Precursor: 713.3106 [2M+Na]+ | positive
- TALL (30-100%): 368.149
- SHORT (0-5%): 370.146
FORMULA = C17H20FN5O2
INSTRUMENT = Bruker timsTOF Pro 2
COLLISION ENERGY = 20 eV
CCS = 266.1
